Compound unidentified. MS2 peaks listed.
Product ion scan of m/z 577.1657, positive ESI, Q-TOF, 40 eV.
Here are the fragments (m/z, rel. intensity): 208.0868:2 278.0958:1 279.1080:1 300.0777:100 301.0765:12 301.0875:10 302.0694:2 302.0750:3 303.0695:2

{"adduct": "[2M+Na]+", "neutral_mass": "277.0885", "precursor_ion": "C26H30N6NaO4S2+", "formula": "C13H15N3O2S", "groups": "sulfone; benzene ring", "smiles": "C=CCn1c(-c2ccccc2)nnc1S(=O)(=O)CC", "name": "3-(ethanesulfonyl)-5-phenyl-4-(prop-2-en-1-yl)-4H-1,2,4-triazole"}
